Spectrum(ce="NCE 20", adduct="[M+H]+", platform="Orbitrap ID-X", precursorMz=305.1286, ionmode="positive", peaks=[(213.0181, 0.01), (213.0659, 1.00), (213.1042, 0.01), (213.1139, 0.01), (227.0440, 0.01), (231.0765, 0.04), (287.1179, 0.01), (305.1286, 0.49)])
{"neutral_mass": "304.1212", "candidate_formulas": "C10H18FN6O2P (+0.1 ppm), C19H16N2O2 (+0.5 ppm), C7H19F2N6O3P (-3.6 ppm), C8H19ClF2N6O2 (-4.2 ppm); 22 CHNOPSFCl formulas within 5 ppm", "formula": "C19H16N2O2", "groups": "ketone, benzene ring, pyrazole", "smiles": "CC(=O)c1nn(-c2ccccc2)cc1C(=O)c1ccc(C)cc1"}
